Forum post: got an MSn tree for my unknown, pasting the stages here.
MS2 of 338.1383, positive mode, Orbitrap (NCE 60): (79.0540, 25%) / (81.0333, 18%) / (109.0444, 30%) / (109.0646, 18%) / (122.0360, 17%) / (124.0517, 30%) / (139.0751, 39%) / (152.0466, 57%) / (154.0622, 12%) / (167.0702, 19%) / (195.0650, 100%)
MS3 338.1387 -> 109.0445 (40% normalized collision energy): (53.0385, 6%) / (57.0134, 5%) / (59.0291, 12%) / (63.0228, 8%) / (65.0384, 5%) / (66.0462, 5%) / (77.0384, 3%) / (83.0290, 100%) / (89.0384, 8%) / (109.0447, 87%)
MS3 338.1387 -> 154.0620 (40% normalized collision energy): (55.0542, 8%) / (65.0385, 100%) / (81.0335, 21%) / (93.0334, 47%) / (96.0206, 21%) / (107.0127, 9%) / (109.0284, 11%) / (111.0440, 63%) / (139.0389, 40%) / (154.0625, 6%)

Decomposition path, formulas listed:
C20H20NO4+ -(C12H10NO)-> C8H10O3+
1. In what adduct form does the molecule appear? [M+H]+
2. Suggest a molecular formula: C20H19NO4
3. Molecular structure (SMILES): COc1cc(C(=O)Nc2ccc3ccccc3c2)cc(OC)c1OC
4. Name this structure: 3,4,5-trimethoxy-N-(2-naphthyl)benzamide
